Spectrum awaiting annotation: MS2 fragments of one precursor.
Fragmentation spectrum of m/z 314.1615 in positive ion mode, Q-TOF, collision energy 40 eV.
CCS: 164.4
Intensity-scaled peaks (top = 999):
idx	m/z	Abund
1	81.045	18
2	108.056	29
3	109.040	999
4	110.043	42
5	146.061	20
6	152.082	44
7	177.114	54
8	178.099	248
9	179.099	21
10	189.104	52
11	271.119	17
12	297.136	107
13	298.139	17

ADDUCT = [M+H]+
NEUTRAL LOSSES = H3N (ammonia) to 297.136
FORMULA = C16H19N5O2
SMILES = Cn1cnc(C(=O)N2CCN(c3ccc(C(N)=O)cc3)CC2)c1
